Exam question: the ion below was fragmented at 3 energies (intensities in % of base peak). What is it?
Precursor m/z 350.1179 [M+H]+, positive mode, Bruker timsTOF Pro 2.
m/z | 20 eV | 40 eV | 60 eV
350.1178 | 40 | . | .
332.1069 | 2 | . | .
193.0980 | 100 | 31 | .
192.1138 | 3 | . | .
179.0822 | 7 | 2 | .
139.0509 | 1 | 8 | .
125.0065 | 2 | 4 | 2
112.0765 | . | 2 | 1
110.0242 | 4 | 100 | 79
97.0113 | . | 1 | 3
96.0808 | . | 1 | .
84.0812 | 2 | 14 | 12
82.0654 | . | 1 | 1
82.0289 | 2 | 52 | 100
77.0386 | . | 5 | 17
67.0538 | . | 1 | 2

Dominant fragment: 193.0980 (C10H13N2O2+) at low energy, 82.0289 (C4H4NO+) at high energy.
Annotate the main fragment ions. 193.0980 C10H13N2O2+, 110.0242 C5H4NO2+, 84.0812 C5H10N+, 82.0289 C4H4NO+, 77.0386 C6H5+
Which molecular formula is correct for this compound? C16H19N3O4S
Inferred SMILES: Cc1cc(C(=O)N2CCCC(NS(=O)(=O)c3ccccc3)C2)on1
